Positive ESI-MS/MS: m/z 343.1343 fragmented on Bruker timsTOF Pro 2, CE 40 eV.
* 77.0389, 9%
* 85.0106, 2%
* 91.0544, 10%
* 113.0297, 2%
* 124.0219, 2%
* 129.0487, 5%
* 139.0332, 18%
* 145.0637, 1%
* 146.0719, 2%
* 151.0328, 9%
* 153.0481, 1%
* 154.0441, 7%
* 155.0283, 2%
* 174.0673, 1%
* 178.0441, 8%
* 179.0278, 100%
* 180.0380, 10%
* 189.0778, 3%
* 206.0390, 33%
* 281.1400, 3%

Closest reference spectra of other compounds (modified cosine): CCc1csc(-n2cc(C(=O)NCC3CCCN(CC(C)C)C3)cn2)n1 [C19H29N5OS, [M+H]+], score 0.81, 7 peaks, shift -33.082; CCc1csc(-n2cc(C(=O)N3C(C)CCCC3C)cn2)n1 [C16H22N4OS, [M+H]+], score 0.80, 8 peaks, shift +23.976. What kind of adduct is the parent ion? [M+H]+. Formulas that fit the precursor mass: C16H18N6OS (+2.2 ppm), C10H20F2N6O3S (-4.5 ppm), C9H23N6O4PS (+9.1 ppm); 72 CHNOPSFCl formulas within 10 ppm. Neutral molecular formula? C16H18N6OS. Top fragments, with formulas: 206.0390 C9H8N3OS+; 91.0544 C7H7+; 77.0389 C6H5+. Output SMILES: C(#C)CCC1(CCNC(=O)c2cnn(-c3nc(CC)cs3)c2)N=N1.
